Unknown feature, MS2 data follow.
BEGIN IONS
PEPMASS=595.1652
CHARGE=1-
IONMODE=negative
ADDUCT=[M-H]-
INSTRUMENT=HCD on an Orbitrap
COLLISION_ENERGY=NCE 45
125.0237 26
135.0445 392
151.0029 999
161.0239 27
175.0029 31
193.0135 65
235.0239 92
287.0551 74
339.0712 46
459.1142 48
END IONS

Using [M-H]-, the arithmetic 595.1652 + 1.0073 gives 596.1725 Da for M.
Searched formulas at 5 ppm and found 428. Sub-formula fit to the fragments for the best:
C26H35F3O8S2 -0.1 ppm, 100%
C20H28F4N10O3S2 +0.2 ppm, 100%
C24H32N6O8S2 +0.3 ppm, 100%
C27H32O15 -2.8 ppm, 100%
Tied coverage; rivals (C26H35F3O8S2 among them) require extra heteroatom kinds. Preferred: C27H32O15, -2.8 ppm, RDBE 12.
Main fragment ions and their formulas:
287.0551 C15H11O6-, loss of C12H20O9
235.0239 C11H7O6-, loss of C16H24O9
193.0135 C9H5O5-, loss of C18H26O10
151.0029 C7H3O4-, loss of C20H28O11
135.0445 C8H7O2-, loss of C19H24O13
Which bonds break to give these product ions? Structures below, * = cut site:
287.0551 *Oc1cc(O)c2c(c1)OC(c1ccc(O)c(O)c1)CC2=O
135.0445 *CC(*)c1ccc(O)c(O)c1
Biosynthetic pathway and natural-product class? Shikimates and Phenylpropanoids; Flavonoids
Here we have Neoeriocitrin, C27H32O15, whose SMILES is CC1OC(OC2C(Oc3cc(O)c4c(c3)OC(c3ccc(O)c(O)c3)CC4=O)OC(CO)C(O)C2O)C(O)C(O)C1O.
